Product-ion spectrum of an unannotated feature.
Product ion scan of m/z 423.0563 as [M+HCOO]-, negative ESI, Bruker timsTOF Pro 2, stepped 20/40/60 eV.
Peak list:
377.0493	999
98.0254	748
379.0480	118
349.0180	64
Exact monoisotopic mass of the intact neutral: 378.0579
Parent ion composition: C18H20BrN2O5-
For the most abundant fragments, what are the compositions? 377.0493 C17H18BrN2O3-, 349.0180 C15H14BrN2O3-, 98.0254 C4H4NO2-
Suggest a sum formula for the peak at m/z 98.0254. C4H4NO2-
List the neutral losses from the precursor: CH2O2 (formic acid from the adduct) to 377.0493; C3H6O2 (C3H6O2 (methyl acetate or propionic acid)) to 349.0180
What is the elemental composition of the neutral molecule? C17H19BrN2O3
DBE: 9
Can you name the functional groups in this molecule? amide, imide, benzene ring, aryl bromide
Structure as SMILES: O=C(CCN1C(=O)CCC1=O)NC1(c2cccc(Br)c2)CCC1
